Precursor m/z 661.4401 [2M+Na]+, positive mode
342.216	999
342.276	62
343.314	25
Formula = C18H29N3O2
Fragments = 342.216 C18H29N3NaO2+
Instrument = Bruker timsTOF Pro 2
Collision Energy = 60 eV
Ccs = 272.3
